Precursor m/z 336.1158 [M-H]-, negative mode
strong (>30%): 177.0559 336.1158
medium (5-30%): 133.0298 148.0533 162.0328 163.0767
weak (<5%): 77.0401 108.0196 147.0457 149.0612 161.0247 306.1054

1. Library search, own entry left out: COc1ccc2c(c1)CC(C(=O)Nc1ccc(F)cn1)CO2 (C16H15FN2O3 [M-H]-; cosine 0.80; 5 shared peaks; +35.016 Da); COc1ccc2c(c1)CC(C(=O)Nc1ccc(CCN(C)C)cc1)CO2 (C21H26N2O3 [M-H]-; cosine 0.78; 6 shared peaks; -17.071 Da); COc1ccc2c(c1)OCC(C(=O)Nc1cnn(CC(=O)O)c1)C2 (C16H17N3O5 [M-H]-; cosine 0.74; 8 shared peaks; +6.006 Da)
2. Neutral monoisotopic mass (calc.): 337.1238
3. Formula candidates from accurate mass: C21H20ClNO (-0.8 ppm), C16H17F2N3O3 (-2.1 ppm), C11H15N9O4 (-4.8 ppm), C9H20ClN9OS (+9.1 ppm); 58 CHNOPSFCl formulas within 10 ppm
4. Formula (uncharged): C16H17F2N3O3
5. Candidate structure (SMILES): c12ccc(OC)cc1OCC(C(=O)Nc1cnn(CC(F)F)c1)C2
6. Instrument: Bruker timsTOF Pro 2
7. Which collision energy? 20/40/60 eV combined
8. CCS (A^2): 195.3
